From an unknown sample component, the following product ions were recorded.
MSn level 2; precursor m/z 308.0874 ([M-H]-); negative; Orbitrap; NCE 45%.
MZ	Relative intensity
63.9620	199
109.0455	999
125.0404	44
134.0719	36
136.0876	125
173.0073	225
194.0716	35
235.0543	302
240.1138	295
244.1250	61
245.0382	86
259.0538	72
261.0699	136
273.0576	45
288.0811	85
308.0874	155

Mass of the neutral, [M-H]- basis: 308.0874 + 1.0073 = 309.0947 Da
Accurate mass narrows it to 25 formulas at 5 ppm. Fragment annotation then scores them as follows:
C14H16FN3O2S -0.2 ppm, 100%
C12H10F3N7 -1.0 ppm, 78%
C6H18ClF2N7OS -1.1 ppm, 89%
C9H17ClFN7S +2.6 ppm, 91%
C11H17F2N3O3S -3.9 ppm, 82%
C14H16FN3O2S explains m/z 63.9620 as O2S-, a fragment for which C9H17ClFN7S has no subformula.
The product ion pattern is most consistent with C14H16FN3O2S (mass error -0.2 ppm, RDBE 8).
Product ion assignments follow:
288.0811 C14H14N3O2S-, loss of hydrogen fluoride (FH)
261.0699 C13H13N2O2S-, loss of CH2FN
245.0382 C12H9N2O2S-, loss of C2H6FN
173.0073 C7H6FO2S-, loss of C7H9N3
136.0876 C7H10N3-, loss of C7H5FO2S
109.0455 C7H6F-, loss of C7H9N3O2S
63.9620 O2S-, loss of C14H15FN3
Fragment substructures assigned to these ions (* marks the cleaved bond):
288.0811 *c1cc(C)ccc1S(=O)(=O)Nc1c2c(nn1C)CCC2
173.0073 *S(=O)(=O)c1ccc(C)cc1F
136.0876 *Nc1c2c(nn1C)CCC2
109.0455 *c1ccc(C)cc1F
Note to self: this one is Cc1ccc(S(=O)(=O)Nc2c3c(nn2C)CCC3)c(F)c1, C14H16FN3O2S.
